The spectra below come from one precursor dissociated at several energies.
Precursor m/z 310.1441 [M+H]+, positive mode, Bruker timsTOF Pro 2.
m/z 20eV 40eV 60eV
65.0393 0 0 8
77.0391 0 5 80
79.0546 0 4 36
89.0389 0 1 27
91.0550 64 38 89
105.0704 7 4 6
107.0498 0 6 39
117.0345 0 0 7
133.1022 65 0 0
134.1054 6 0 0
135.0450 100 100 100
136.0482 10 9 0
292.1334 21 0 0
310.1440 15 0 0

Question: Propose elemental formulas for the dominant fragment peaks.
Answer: 292.1334 C19H18NO2+; 135.0450 C8H7O2+; 133.1022 C10H13+; 107.0498 C7H7O+; 91.0550 C7H7+; 89.0389 C7H5+; 79.0546 C6H7+; 77.0391 C6H5+
Question: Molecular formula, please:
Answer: C19H19NO3
Question: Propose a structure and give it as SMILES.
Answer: O=C(CC1(c2ccccc2)CC1)NCc1cccc(C(=O)O)c1
